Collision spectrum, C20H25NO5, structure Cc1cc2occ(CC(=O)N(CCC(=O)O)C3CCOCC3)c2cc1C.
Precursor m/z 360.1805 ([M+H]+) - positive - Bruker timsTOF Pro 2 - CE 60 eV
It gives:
{"moz": [67.0545,70.0657,84.0444,91.0544,105.0699,115.0542,116.0625,128.0627,129.0696,130.0771,131.0855,143.0844,158.0721,159.0807,173.0959,199.0759],
 "abundance": [3,2,3,21,3,10,21,5,10,4,14,2,4,100,13,9]}
Ion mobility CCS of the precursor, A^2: 183.5
